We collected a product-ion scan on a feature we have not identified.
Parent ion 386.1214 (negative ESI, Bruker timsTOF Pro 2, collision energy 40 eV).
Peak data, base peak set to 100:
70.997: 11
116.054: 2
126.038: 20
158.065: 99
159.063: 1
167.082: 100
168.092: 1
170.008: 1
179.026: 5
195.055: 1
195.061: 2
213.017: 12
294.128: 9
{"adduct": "[M+HCOO]-", "formula": "C15H23N3O2S2", "smiles": "CCc1nc(C)c(C(=O)N2CSCC2C(=O)NC(C)CC)s1"}
